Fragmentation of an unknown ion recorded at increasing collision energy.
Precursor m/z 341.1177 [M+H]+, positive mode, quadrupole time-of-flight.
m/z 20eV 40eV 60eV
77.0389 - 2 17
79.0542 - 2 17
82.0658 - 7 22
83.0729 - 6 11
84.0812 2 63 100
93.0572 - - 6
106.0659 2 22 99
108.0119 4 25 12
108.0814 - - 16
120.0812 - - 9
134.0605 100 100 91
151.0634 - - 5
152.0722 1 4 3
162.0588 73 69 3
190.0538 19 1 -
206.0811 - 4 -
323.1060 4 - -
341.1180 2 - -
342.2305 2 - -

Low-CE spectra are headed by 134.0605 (C8H8NO+); high-CE spectra are headed by 84.0812 (C5H10N+).
{"fragments": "190.0538 C7H12NO3S+; 162.0588 C6H12NO2S+; 134.0605 C8H8NO+; 108.0814 C7H10N+; 108.0119 C2H6NO2S+; 106.0659 C7H8N+; 84.0812 C5H10N+; 83.0729 C5H9N+", "formula": "C15H20N2O5S", "smiles": "Cc1cc(NC(=O)C2CCN(S(C)(=O)=O)CC2)ccc1C(=O)O"}
